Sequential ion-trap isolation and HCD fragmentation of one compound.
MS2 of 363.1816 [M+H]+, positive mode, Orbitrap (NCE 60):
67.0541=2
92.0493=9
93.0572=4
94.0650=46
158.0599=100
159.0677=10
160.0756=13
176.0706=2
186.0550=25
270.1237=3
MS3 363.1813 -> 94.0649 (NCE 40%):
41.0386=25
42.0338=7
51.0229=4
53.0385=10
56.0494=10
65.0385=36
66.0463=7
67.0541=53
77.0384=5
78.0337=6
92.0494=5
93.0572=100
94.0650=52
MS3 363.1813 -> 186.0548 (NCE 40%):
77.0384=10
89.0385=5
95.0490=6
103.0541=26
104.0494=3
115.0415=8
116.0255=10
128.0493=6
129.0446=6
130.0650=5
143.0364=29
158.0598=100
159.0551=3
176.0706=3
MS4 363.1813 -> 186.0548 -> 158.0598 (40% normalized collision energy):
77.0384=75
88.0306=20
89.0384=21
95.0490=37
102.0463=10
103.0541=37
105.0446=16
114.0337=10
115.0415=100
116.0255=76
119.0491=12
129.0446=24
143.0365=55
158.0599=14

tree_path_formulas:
C21H23N4O2+ -(C15H15N3O2)-> C6H8N+
C21H23N4O2+ -(C10H15N3)-> C11H8NO2+ -(CO)-> C10H8NO+
Chemical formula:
C21H22N4O2
Compound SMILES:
COc1ccc2nccc(C(=O)N3CCN(Cc4cccnc4)CC3)c2c1
